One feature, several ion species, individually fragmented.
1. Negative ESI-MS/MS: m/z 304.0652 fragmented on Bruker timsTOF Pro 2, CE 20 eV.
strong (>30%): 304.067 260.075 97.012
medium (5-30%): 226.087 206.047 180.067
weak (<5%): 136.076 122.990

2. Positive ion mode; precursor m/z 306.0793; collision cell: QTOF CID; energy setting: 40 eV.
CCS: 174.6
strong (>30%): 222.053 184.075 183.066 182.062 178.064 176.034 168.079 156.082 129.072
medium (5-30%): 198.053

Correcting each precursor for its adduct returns 305.0725 from 304.0652 as [M-H]-; 305.0720 from 306.0793 as [M+H]+.
From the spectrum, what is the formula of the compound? C15H15NO4S. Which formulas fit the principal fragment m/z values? from the [M-H]- precursor, 260.075 C14H14NO2S-; 206.047 C10H8NO4-; 180.067 C9H10NO3-; 122.990 C6H3OS-; 97.012 C5H5S-. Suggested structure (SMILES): COCc1cc(NC(=O)Cc2cccs2)cc(C(=O)O)c1.
